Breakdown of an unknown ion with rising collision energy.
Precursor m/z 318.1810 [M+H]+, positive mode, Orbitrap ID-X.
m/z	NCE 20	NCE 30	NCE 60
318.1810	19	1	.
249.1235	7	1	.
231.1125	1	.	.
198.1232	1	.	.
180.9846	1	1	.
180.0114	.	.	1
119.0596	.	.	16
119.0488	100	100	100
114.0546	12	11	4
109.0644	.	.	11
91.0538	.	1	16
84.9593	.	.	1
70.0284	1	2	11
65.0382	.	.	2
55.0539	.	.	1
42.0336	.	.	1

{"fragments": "119.0488 C8H7O+; 114.0546 C5H8NO2+; 91.0538 C7H7+; 70.0284 C3H4NO+", "formula": "C17H23N3O3", "smiles": "Cc1ccc(C(=O)N2CCN(C(=O)N3CCOCC3)CC2)cc1"}
